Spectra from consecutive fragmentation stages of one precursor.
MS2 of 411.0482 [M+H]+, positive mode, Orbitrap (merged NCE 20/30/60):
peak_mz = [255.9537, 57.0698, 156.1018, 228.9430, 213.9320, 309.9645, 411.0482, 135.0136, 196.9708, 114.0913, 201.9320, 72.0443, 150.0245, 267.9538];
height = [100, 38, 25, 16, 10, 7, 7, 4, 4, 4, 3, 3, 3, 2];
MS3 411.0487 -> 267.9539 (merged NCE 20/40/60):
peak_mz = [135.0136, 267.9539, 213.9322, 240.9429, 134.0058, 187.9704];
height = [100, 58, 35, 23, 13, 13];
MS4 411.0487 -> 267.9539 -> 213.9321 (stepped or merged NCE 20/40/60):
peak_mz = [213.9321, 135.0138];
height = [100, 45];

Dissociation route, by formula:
C16H20BrN4O2S+ -(C7H13NO2)-> C9H7BrN3S+ -(C2H2N2)-> C7H5BrNS+
formula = C16H19BrN4O2S
smiles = CC(C)(C)C(=O)NCCC(=O)Nc1nc(-c2ccc(Br)cn2)cs1
